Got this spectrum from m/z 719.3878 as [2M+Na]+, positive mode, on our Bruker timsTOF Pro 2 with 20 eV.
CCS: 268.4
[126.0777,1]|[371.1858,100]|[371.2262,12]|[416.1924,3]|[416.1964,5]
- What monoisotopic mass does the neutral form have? 348.1984
- Formula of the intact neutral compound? C18H28N4OS
- What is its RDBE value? 7
